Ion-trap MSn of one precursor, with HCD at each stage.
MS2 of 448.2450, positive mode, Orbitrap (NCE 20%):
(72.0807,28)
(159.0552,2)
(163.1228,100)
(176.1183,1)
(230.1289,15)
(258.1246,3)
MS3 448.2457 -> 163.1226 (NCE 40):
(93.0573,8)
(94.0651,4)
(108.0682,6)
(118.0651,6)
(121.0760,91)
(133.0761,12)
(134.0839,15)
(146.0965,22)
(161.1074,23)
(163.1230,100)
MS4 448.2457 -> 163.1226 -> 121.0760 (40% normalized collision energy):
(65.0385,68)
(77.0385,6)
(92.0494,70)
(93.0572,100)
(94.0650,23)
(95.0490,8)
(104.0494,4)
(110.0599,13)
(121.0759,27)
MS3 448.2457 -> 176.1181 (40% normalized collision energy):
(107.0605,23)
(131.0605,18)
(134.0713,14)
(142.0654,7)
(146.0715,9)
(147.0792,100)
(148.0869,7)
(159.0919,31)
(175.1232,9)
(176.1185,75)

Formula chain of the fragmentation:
C24H30N7O2+ -(C14H15N5O2)-> C10H15N2+ -(C3H6)-> C7H9N2+
C24H30N7O2+ -(C14H16N4O2)-> C10H14N3+
ADDUCT: [M+H]+
FORMULA: C24H29N7O2
SMILES: CCCC(NC(=O)Cc1ccc(-n2cnnn2)cc1)C(=O)Nc1cccc(N2CCCC2)c1
